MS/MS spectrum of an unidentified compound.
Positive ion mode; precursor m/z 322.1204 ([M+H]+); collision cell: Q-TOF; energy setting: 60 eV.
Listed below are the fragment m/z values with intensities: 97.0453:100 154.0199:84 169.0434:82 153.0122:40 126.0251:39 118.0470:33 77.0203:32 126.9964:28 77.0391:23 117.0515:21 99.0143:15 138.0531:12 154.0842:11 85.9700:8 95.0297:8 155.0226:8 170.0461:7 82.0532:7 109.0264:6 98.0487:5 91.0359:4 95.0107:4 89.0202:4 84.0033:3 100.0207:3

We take [M+H]+, so the intact neutral weighs 322.1204 - 1.0073 = 321.1131 Da.
Note: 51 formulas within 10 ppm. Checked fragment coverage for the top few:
C13H18F3N3OS +2.7 ppm, 99%
C10H17ClFN7O2 +4.7 ppm, 93%
C9H17FN7O3P +5.2 ppm, 96%
C13H13F2N7O -5.7 ppm, 84%
C16H17F2N3S +6.2 ppm, 85%
Since C13H18F3N3OS explains more fragment intensity than any rival, it was chosen (+2.7 ppm, RDBE 5).
Product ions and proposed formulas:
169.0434 C7H9N2OS+, loss of C6H10F3N
153.0122 C6H5N2OS+, loss of C7H14F3N
118.0470 C5H6F2N+, loss of C8H13FN2OS
97.0453 C6H6F+, loss of C7H13F2N3OS
77.0203 C3H3F2+, loss of C10H16FN3OS
The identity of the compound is CC(C)c1cnc(NC(=O)N2CCC(C(F)(F)F)CC2)s1, formula C13H18F3N3OS.
